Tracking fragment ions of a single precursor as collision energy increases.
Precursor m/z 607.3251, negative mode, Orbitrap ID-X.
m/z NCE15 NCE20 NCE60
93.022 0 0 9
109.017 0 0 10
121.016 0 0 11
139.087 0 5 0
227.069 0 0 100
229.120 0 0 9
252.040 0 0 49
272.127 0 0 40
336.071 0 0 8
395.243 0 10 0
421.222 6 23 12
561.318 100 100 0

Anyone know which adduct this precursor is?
[M+HCOO]-
Fragment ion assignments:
561.318 C31H41N6O4-, 252.040 C13H6N3O3-
Which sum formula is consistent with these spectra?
C31H42N6O4
Translate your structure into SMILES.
CCN1C(C)(C)CC(Oc2ccc(C(=O)Nc3ccc(NC(=O)Nc4cc(C(C)(C)C)on4)cc3)nc2)CC1(C)C
